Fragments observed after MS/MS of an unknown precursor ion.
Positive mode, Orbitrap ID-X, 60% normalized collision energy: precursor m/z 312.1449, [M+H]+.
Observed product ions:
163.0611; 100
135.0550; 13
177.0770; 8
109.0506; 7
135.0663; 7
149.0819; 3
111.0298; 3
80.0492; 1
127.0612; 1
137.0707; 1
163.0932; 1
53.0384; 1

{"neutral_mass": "311.1382", "fragments": "177.0770 C8H9N4O+, 163.0611 C7H7N4O+, 149.0819 C7H9N4+, 135.0663 C6H7N4+, 109.0506 C4H5N4+", "formula": "C16H17N5O2", "smiles": "Cc1ccc(NC(=O)CCc2c(C)nc3nc[nH]n3c2=O)cc1"}
